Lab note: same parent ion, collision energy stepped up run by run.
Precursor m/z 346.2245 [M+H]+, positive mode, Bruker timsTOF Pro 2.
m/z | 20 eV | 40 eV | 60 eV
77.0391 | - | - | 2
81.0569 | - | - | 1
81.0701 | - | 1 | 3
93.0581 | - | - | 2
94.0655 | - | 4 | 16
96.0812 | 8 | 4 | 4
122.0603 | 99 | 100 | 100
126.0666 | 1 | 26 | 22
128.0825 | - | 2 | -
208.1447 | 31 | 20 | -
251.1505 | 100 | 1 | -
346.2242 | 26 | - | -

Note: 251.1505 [C12H19N4O2+] is the top peak at low CE, replaced by 122.0603 [C7H8NO+] once the energy is high.
What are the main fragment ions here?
251.1505 C12H19N4O2+; 208.1447 C11H18N3O+; 126.0666 C5H8N3O+; 122.0603 C7H8NO+; 94.0655 C6H8N+
What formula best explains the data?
C18H27N5O2
Annotation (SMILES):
Cc1ccc(C(=O)NC2CCCCC2Cc2nn(C)c(=O)n2C)n1C
